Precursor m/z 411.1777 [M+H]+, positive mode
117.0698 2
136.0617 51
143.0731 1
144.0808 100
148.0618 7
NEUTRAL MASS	410.1703
CANDIDATE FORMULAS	C28H26OS (0.0 ppm), C20H22N6O4 (+0.4 ppm), C13H28F2N2O10 (-1.9 ppm), C13H19F5N10 (-2.5 ppm), C19H26F4O5 (-3.0 ppm); 66 CHNOPSFCl formulas within 5 ppm
FORMULA	C20H22N6O4
PRECURSOR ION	C20H23N6O4+
SMILES	OCC1OC(n2cnc3c(NCCc4c[nH]c5ccccc45)ncnc32)C(O)C1O
NAME	A2AR-agonist-1
INSTRUMENT	Orbitrap ID-X
COLLISION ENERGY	60% (normalized)
